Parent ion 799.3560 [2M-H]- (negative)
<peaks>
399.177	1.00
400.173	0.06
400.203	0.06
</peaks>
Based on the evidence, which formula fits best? C22H28N2O3S. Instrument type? Bruker timsTOF Pro 2. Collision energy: 40 eV. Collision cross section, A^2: 289.5.
